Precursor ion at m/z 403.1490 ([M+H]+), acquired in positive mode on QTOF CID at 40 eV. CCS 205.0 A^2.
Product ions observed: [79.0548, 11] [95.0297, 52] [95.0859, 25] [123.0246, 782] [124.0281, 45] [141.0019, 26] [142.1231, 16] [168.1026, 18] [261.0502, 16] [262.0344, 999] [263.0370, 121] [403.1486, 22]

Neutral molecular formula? C21H23FN2O3S. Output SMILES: Cc1cc(NC(=O)c2cccc(F)c2)sc1C(=O)N1CC(C2CCOCC2)C1. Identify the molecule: 3-fluoro-N-{4-methyl-5-[3-(oxan-4-yl)azetidine-1-carbonyl]thiophen-2-yl}benzamide.
